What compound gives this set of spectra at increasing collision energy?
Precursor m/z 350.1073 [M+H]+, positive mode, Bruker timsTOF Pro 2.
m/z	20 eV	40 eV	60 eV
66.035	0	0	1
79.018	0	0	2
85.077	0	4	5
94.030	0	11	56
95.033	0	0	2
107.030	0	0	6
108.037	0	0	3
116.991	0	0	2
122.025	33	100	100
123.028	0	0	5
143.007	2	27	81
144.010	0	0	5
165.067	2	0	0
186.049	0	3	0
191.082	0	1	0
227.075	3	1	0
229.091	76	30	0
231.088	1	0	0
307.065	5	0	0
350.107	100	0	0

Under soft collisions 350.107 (C17H18ClFN3O2+) leads; under hard collisions 122.025 (C6H4NO2+) leads.
FORMULA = C17H17ClFN3O2
SMILES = O=C(c1ccc(=O)[nH]c1)N1CCN(Cc2cc(Cl)ccc2F)CC1
